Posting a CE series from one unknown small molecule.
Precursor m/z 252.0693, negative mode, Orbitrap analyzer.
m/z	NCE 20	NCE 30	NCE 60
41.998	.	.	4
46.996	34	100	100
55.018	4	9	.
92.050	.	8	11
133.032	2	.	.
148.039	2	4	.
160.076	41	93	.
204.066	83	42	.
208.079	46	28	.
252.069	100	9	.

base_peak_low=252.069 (C12H14NO3S-); base_peak_high=46.996 (CH3S-)
ADDUCT: [M-H]-
FRAGMENTS: 208.079 C11H14NOS-; 204.066 C11H10NO3-; 160.076 C10H10NO-; 92.050 C6H6N-; 46.996 CH3S-
FORMULA: C12H15NO3S
SMILES: CSCC(C)C(=O)Nc1ccc(C(=O)O)cc1
